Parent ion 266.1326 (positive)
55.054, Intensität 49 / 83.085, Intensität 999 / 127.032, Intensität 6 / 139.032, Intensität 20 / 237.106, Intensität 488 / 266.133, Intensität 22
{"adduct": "[M+H]+", "candidate_formulas": "C13H19N3OS (+1.7 ppm), C10H20FN3O2S (-2.6 ppm), C8H14F3N7 (-3.6 ppm), C11H21FNO3P (+3.8 ppm), C11H24NO2PS (-4.6 ppm); 7 CHNOPSFCl formulas within 5 ppm", "formula": "C13H19N3OS", "smiles": "CC1(C(=O)Nc2nc3c(s2)CNCC3)CCCC1", "instrument": "Orbitrap ID-X", "collision_energy": "30% (normalized)"}
